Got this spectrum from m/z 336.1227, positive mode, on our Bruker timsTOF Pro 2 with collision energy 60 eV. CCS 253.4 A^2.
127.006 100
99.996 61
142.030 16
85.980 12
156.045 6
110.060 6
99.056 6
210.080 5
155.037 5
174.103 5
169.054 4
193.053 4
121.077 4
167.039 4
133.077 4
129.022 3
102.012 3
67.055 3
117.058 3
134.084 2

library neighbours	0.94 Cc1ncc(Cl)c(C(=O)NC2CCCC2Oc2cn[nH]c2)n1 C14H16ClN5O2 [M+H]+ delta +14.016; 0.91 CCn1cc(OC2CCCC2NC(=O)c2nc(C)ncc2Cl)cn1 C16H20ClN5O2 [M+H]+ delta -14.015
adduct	[M+H]+
neutral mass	335.1149
formula	C15H18ClN5O2
fragments	210.080 C10H13ClN3+, 174.103 C10H12N3+, 133.077 C8H9N2+, 129.022 C5H6ClN2+, 127.006 C5H4ClN2+, 121.077 C7H9N2+, 110.060 C6H8NO+, 99.056 C4H7N2O+
smiles	C1CC(NC(=O)c2nc(C)ncc2Cl)C(Oc2cnn(C)c2)C1
